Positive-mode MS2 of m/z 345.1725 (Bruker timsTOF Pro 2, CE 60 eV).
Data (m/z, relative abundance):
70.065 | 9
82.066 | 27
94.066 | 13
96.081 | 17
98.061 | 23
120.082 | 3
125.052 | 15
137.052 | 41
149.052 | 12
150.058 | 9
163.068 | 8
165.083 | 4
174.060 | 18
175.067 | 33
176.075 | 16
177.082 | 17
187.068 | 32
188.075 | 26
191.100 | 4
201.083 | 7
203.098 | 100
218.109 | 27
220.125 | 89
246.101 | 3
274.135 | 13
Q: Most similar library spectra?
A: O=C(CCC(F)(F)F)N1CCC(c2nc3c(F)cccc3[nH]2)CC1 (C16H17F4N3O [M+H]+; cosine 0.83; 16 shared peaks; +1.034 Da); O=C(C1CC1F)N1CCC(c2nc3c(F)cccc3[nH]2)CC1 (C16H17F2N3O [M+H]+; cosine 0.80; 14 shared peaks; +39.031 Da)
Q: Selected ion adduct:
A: [M+H]+
Q: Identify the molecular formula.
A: C18H21FN4O2
Q: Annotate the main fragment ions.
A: 220.125 C12H15FN3+; 203.098 C12H12FN2+; 187.068 C11H8FN2+; 175.067 C10H8FN2+; 137.052 C7H6FN2+
Q: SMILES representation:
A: c12cccc(F)c1nc(C1CCN(C(=O)C3CC(=O)N(C)C3)CC1)[nH]2
